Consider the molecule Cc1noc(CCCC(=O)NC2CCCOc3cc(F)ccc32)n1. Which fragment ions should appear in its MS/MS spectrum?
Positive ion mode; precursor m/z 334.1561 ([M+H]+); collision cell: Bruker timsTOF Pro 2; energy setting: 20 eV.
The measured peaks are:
MZ <- c(153.0665, 165.0714, 170.0930, 334.1571)
i <- c(0.102, 1.000, 0.084, 0.020)
ion <- c(NA, "C10H10FO+", "C7H12N3O2+", "C17H21FN3O3+")
